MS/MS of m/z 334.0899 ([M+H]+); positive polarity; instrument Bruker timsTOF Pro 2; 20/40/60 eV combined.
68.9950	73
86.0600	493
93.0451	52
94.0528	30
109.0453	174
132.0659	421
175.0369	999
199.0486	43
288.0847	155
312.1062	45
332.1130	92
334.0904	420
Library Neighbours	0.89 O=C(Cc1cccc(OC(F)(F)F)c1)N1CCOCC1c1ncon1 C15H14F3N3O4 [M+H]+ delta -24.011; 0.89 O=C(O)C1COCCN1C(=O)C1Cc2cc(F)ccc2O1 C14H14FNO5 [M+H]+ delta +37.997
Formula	C14H14F3NO5
Fragments	288.0847 C13H13F3NO3+, 175.0369 C8H6F3O+, 132.0659 C5H10NO3+, 86.0600 C4H8NO+, 68.9950 CF3+
Smiles	c1cc(OC(F)(F)F)ccc1CC(=O)N1CCOC(C(=O)O)C1
